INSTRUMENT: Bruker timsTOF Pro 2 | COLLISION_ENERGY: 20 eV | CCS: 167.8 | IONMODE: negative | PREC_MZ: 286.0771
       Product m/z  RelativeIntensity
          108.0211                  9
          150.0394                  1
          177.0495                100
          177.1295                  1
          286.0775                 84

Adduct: [M-H]-
Candidate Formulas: C14H19Cl2NO (0.0 ppm), C13H13N5OS (+1.0 ppm), C9H18FNO6S (+1.7 ppm), C8H13F4N5S (+5.6 ppm), C10H19F2NO2S2 (+6.4 ppm); 34 CHNOPSFCl formulas within 10 ppm
Formula: C13H13N5OS
Precursor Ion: C13H12N5OS-
Fragments: 177.0495 C9H9N2S-, 108.0211 C4H2N3O-
Smiles: Cc1cc(C)c2nc(NC(=O)Cn3cncn3)sc2c1
